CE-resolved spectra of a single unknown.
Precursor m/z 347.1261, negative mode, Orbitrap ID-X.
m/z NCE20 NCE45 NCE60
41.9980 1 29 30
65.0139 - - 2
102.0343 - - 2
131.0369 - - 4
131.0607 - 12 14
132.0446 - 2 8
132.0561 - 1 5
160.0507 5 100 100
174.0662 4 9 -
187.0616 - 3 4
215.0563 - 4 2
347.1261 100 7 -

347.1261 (C18H15N6O2-) rules the low-energy spectrum, and 160.0507 (C8H6N3O-) rules the high-energy one.
Adduct: [M-H]-
Fragments: 160.0507 C8H6N3O-; 131.0607 C8H7N2-; 41.9980 CNO-
Formula: C18H16N6O2
Smiles: c1cccc2c(C(=O)N3CCc4nc5cc[nH]n5c(=O)c4C3)nn(C)c12
Name: 7-[(1-methyl-1H-indazol-3-yl)carbonyl]-5,6,7,8-tetrahydropyrazolo[1,5-a]pyrido[4,3-d]pyrimidin-9(1H)-one
